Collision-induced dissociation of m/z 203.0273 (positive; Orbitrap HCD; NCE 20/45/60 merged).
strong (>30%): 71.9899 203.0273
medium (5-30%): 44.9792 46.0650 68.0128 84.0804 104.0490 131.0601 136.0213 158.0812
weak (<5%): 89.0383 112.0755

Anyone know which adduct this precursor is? [M+H-H2O]+. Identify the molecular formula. C10H8N2O2S. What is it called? 4-amino-3-phenyl-1,2-thiazole-5-carboxylic acid. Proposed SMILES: c1ccccc1-c1nsc(C(=O)O)c1N.
